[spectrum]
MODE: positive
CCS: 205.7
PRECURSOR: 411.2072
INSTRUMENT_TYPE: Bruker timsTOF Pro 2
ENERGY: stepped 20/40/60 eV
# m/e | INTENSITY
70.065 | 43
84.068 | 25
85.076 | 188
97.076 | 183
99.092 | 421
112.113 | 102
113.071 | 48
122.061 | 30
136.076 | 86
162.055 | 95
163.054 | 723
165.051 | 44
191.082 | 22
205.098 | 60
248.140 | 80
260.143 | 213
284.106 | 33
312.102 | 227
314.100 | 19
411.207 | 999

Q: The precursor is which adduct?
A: [M+H]+
Q: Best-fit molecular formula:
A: C19H30N4O4S
Q: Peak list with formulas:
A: 312.102 C13H18N3O4S+; 248.140 C13H18N3O2+; 205.098 C11H13N2O2+; 162.055 C9H8NO2+; 136.076 C8H10NO+; 99.092 C5H11N2+; 97.076 C5H9N2+; 85.076 C4H9N2+
Q: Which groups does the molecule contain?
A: amide, methoxy, tertiary amine, sulfonamide, benzene ring, piperazine
Q: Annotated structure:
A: COc1ccc(NC(=O)CN2CCN(S(=O)(=O)N3CCCCCC3)CC2)cc1
